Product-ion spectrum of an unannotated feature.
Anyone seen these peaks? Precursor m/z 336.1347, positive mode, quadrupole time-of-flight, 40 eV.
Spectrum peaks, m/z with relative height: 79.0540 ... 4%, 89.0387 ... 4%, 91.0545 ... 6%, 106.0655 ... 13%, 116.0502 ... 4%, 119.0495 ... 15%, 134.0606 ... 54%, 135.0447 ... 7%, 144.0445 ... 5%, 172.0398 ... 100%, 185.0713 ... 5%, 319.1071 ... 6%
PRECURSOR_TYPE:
[M+H]+
Empirical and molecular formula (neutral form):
C19H17N3O3
Assigned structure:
CN(Cc1cccc(C(N)=O)c1)C(=O)c1ccc(-c2cnco2)cc1
